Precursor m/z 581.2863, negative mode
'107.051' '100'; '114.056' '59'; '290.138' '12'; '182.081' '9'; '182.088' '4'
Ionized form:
[2M-H]-
Molecular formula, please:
C16H21NO4
Give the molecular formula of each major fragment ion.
290.138 C16H20NO4-; 182.081 C9H12NO3-; 114.056 C5H8NO2-; 107.051 C7H7O-
Identify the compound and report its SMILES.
Cc1ccccc1OCCCC(=O)N1CCC(C(=O)O)C1
What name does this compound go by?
1-[4-(2-methylphenoxy)butanoyl]pyrrolidine-3-carboxylic acid
MS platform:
Bruker timsTOF Pro 2
Collision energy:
60 eV
CCS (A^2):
241.4
